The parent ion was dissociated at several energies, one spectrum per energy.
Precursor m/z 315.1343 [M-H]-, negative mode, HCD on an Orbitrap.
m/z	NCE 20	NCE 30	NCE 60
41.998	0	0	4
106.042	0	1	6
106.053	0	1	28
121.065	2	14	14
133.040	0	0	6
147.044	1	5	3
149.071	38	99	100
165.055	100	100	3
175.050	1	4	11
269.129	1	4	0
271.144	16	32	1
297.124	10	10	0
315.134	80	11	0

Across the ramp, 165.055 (C9H9O3-) is the base peak at the low end and 149.071 (C8H9N2O-) at the high end.
Q: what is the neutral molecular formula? C17H20N2O4. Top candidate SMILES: CC(=O)Nc1ccc(NC(=O)C2CC(C)=CCC2C(=O)O)cc1.
